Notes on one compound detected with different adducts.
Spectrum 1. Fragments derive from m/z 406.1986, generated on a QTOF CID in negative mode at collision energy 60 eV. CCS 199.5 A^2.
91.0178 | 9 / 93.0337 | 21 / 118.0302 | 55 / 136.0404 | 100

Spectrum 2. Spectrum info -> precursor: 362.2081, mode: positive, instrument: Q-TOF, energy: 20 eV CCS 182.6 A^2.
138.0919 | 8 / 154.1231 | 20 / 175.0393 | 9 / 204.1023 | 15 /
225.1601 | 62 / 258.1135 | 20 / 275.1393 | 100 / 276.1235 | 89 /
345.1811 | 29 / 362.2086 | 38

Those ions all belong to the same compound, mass 361.2004 from 406.1986 as [M+HCOO]-; 361.2008 from 362.2081 as [M+H]+.
What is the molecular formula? C19H27N3O4. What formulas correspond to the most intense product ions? from the [M+HCOO]- precursor, 136.0404 C7H6NO2-; 118.0302 C7H4NO-; 93.0337 C6H5O-; 91.0178 C6H3O-. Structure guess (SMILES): CCCC(=O)NC1CCCN(C(=O)CCOc2ccccc2C(N)=O)C1.
